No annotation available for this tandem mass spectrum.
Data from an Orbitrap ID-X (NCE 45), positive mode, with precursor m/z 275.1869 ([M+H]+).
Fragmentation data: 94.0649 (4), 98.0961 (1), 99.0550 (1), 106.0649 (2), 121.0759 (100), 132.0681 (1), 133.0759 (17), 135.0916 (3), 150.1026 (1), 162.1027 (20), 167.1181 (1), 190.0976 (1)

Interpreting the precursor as [M+H]+ gives M = 275.1869 - 1.0073, i.e. 274.1796 Da.
5 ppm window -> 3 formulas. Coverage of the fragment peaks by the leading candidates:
C15H22N4O +1.0 ppm, 100%
C15H30S2 +2.7 ppm, 0%
C12H23FN4O2 -3.2 ppm, 5%
Preferred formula C15H22N4O -- +1.0 ppm, RDBE 7, strongest fragment support.
Identify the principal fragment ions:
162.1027 C9H12N3+, loss of C6H11NO
135.0916 C8H11N2+, loss of C7H12N2O
133.0759 C8H9N2+, loss of C7H14N2O
121.0759 C7H9N2+, loss of C8H14N2O
94.0649 C6H8N+, loss of C9H15N3O
Structural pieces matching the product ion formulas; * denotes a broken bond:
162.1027 *CN1CCc2nccc(N)c2C1
135.0916 *CCc1nccc(N)c1C*
Compound: C1c2c(N)ccnc2CCN1CC(=O)NCC1CCC1; Formula: C15H22N4O
